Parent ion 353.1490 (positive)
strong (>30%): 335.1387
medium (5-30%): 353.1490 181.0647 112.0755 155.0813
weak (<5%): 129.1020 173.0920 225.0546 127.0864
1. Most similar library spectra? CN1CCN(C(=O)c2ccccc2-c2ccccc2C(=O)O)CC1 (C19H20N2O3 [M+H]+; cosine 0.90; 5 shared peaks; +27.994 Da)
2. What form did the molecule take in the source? [M+H]+
3. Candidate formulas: C15H21ClN6O2 (+0.8 ppm), C20H20N2O4 (-1.7 ppm), C14H29N2O2PS2 (+2.6 ppm), C20H23ClF2O (+3.3 ppm); 37 CHNOPSFCl formulas within 5 ppm
4. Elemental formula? C20H20N2O4
5. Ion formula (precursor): C20H21N2O4+
6. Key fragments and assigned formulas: 335.1387 C20H19N2O3+, 181.0647 C13H9O+, 155.0813 C7H11N2O2+, 112.0755 C6H10NO+
7. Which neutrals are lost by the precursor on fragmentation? H2O (water) to 335.1387
8. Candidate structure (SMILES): NC(=O)C1CCN(C(=O)c2ccccc2-c2ccccc2C(=O)O)CC1
9. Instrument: Orbitrap ID-X
10. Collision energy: NCE 15%
